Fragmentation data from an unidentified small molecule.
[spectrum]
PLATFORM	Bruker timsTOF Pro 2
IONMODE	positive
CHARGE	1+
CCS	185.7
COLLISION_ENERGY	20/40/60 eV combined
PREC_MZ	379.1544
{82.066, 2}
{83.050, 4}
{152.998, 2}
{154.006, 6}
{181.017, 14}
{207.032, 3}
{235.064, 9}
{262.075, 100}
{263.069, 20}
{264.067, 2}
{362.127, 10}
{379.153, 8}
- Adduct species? [M+H]+
- The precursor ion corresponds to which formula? C18H24ClN4O3+
- What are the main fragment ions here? 362.127 C18H21ClN3O3+, 262.075 C13H13ClN3O+, 181.017 C8H6ClN2O+
- What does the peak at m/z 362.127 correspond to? C18H21ClN3O3+
- Neutral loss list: H3N (ammonia) to 362.127
- Top-ranked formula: C18H23ClN4O3
- Functional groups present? amide, aniline nitrogen, benzene ring, piperidine, aryl chloride
- Proposed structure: CC(C)(CC(N)=O)NC(=O)C1CCN(c2noc3ccc(Cl)cc23)CC1
- Annotated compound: 3-{[1-(5-chloro-1,2-benzoxazol-3-yl)piperidin-4-yl]formamido}-3-methylbutanamide
